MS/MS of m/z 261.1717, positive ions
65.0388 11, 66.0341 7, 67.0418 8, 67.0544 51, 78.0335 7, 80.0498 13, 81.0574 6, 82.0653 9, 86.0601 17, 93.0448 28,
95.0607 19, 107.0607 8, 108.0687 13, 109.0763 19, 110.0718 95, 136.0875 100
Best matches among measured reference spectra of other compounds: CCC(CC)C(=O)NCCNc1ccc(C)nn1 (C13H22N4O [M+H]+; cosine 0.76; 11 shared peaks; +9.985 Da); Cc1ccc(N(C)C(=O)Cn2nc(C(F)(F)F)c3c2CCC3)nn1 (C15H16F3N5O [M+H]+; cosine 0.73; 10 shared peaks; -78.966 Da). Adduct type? [M+H]+. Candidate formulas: C14H20N4O (+2.7 ppm), C14H28S2 (+4.5 ppm), C13H24O5 (+7.9 ppm); 8 CHNOPSFCl formulas within 10 ppm. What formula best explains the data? C14H20N4O. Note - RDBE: 7. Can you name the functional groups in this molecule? amide. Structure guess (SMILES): Cc1ccc(NCCNC(=O)CC2C=CCC2)nn1. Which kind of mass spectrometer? Bruker timsTOF Pro 2. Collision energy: 60 eV. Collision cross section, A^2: 164.4.
